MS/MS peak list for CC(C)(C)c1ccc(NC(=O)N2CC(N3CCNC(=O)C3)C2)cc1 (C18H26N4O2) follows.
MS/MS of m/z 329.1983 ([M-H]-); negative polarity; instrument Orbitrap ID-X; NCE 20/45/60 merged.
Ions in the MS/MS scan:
# large (above 30% of base peak)
125.072 [C6H9N2O-] 154.098 [C7H12N3O-] 329.197 [C18H25N4O2-]
# medium (5-30%)
41.998 [CNO-] 148.113 [C10H14N-] 185.086
# small (below 5%)
56.050 [C3H6N-] 58.029 [C2H4NO-] 203.118 [C12H15N2O-]
